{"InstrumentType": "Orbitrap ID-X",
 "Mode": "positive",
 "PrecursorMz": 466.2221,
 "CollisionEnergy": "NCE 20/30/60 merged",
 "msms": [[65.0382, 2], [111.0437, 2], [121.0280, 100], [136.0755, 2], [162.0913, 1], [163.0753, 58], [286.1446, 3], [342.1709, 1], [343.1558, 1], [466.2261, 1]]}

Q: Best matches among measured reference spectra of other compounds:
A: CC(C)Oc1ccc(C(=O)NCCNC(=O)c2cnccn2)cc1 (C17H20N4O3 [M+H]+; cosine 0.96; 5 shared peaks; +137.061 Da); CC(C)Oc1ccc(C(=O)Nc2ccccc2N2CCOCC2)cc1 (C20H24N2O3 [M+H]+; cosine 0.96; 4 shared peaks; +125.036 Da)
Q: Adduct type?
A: [M+H]+
Q: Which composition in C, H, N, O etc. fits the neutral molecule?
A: C27H31NO6
Q: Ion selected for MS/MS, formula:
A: C27H32NO6+
Q: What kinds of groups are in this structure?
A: amide; alcohol; methoxy; benzene ring
Q: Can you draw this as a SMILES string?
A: COc1ccc(OCC(O)CN(C(=O)c2ccc(OC(C)C)cc2)c2ccc(OC)cc2)cc1
